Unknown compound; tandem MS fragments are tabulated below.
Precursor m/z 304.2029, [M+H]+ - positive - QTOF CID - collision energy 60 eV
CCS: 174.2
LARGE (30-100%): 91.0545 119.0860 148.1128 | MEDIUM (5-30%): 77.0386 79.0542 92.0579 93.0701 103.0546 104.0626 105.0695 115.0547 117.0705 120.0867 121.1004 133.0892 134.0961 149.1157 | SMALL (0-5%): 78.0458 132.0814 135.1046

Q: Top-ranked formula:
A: C17H25N3O2
Q: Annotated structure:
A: Cc1cc(C)c(NCC(=O)N(C)CC(=O)NC2CC2)c(C)c1
